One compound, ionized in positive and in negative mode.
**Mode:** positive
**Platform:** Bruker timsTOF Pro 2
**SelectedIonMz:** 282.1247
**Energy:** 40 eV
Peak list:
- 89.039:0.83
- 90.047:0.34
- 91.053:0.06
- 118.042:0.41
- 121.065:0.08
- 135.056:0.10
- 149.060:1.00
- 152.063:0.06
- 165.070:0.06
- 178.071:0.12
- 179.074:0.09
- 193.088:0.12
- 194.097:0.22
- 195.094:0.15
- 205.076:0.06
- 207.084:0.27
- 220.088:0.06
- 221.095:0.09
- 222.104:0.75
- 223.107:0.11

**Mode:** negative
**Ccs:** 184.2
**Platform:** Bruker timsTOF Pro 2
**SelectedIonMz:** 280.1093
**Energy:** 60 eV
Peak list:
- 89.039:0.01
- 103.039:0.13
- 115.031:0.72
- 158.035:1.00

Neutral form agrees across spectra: 281.1174 from 282.1247 as [M+H]+, 281.1166 from 280.1093 as [M-H]-.
formula	C16H15N3O2
fragments	from the [M-H]- precursor, 158.035 C8H4N3O-, 115.031 C7H3N2-
smiles	COCc1ccc(C(=O)Nc2cccc3cn[nH]c23)cc1
